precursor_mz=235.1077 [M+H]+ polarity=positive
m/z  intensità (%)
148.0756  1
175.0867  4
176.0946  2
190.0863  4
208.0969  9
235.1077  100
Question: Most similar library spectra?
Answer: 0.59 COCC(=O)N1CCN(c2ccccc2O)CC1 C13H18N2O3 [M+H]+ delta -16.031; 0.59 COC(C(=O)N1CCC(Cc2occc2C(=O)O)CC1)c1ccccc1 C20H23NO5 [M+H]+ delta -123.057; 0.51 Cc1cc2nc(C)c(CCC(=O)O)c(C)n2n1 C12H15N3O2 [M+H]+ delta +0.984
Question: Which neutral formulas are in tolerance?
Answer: C12H14N2O3 (-0.1 ppm), C10H16F2N2S (+0.8 ppm), C6H15N6O2P (+4.3 ppm); 5 CHNOPSFCl formulas within 5 ppm
Question: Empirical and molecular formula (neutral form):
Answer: C12H14N2O3
Question: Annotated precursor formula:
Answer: C12H15N2O3+
Question: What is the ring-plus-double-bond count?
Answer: 7
Question: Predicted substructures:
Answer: carboxylic acid; pyridine
Question: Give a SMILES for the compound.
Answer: Cc1nc2onc(C)c2c(C)c1CCC(=O)O
Question: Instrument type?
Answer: Orbitrap ID-X
Question: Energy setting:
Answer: 20% (normalized)
